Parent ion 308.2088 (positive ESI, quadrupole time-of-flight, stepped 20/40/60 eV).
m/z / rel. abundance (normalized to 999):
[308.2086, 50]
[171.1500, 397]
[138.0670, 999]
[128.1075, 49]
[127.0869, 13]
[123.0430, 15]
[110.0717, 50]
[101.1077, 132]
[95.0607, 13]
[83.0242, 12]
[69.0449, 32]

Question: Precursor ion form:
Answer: [M+H]+
Question: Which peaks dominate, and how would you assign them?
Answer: 171.1500 C9H19N2O+; 138.0670 C6H8N3O+; 128.1075 C7H14NO+; 110.0717 C5H8N3+; 101.1077 C5H13N2+; 69.0449 C3H5N2+
Question: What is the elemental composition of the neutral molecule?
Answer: C15H25N5O2
Question: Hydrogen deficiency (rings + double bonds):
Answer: 6
Question: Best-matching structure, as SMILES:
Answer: CCCC(=O)N1CCCN(C(=O)Nc2cc(C)nn2C)CC1
